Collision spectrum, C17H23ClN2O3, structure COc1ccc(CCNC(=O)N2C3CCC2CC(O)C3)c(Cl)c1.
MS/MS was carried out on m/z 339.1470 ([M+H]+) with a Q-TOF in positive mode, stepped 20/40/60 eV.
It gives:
**S (>30%)** 93.0702 [C7H9+] 128.1072 [C7H14NO+] 339.1476 [C17H24ClN2O3+]
**M (5-30%)** 77.0390 [C6H5+] 84.0813 [C5H10N+] 91.0547 [C7H7+] 134.0727 136.0762 [C8H10NO+] 154.0865 [C8H12NO2+] 169.0418 [C9H10ClO+]
**W (<5%)** 103.0545 [C8H7+] 110.0600 [C6H8NO+] 111.0808 [C7H11O+] 112.0755 [C6H10NO+] 133.0651 [C9H9O+] 154.0184 [C8H7ClO+]
CCS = 176.0
